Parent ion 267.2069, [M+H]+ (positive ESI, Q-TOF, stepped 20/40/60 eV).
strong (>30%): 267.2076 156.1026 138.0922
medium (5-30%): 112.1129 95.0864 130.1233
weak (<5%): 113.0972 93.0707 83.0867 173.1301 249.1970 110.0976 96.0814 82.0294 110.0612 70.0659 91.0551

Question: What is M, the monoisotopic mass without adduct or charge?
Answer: 266.1994
Question: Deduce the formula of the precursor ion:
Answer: C15H27N2O2+
Question: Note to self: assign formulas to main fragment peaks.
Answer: 156.1026 C8H14NO2+; 138.0922 C8H12NO+; 130.1233 C7H16NO+; 113.0972 C7H13O+; 112.1129 C7H14N+; 95.0864 C7H11+
Question: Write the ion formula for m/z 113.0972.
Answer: C7H13O+
Question: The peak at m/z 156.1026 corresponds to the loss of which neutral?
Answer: C7H13N
Question: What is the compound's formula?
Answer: C15H26N2O2
Question: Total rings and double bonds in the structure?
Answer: 4
Question: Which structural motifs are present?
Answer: alcohol; urea; piperidine
Question: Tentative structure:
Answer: C1(C)(C)CN(C(=O)NCC2=CCCCC2)CCC1O
